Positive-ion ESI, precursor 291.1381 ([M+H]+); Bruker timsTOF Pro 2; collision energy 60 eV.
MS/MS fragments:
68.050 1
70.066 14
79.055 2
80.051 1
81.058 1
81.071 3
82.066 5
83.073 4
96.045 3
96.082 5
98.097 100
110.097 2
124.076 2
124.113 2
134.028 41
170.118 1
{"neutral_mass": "290.1300", "formula": "C12H22N2O4S", "rdbe": "3", "smiles": "CC1(O)CCCN(C(=O)CCN2CCCS2(=O)=O)C1"}
